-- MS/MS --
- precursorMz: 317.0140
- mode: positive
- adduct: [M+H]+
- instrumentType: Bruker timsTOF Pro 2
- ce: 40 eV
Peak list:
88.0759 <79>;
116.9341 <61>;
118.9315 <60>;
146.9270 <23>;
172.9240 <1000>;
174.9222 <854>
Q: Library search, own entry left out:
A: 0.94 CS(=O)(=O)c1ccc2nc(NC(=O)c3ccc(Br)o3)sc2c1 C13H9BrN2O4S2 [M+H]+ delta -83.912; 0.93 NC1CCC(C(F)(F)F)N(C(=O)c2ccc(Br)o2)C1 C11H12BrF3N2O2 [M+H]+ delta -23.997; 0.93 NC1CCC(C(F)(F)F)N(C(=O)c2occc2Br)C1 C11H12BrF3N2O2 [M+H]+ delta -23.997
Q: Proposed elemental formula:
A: C11H13BrN2O4
Q: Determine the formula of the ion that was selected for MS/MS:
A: C11H14BrN2O4+
Q: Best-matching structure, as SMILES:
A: COCCN1CN(C(=O)c2ccc(Br)o2)CC1=O
